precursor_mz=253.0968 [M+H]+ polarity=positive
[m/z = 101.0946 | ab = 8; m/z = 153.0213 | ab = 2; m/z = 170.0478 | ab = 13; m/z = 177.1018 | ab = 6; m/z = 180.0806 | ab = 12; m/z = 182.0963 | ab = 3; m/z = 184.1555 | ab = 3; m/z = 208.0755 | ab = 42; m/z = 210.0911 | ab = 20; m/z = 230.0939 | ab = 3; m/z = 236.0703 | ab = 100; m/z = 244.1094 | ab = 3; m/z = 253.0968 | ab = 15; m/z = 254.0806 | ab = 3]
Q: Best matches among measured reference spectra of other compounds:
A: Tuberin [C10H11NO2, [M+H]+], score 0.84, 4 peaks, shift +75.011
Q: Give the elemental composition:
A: C15H12N2O2
Q: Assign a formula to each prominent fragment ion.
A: 236.0703 C15H10NO2+, 210.0911 C14H12NO+, 208.0755 C14H10NO+, 180.0806 C13H10N+
Q: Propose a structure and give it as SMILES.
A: c12ccccc1N(C(N)=O)c1ccccc1CC2=O
Q: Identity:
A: Oxcarbazepine
Q: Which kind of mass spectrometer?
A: Orbitrap ID-X
Q: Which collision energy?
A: NCE 20
